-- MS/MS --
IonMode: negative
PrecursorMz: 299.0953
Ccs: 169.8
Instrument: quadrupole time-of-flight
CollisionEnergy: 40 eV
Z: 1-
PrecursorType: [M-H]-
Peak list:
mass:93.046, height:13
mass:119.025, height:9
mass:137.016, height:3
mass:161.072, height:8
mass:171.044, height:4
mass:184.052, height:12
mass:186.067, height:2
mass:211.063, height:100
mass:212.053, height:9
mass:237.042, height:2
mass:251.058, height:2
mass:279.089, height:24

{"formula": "C15H13FN4O2", "smiles": "O=C(Nc1ccncc1F)c1ccnc(NC(=O)C2CC2)c1", "name": "2-cyclopropaneamido-N-(3-fluoropyridin-4-yl)pyridine-4-carboxamide"}
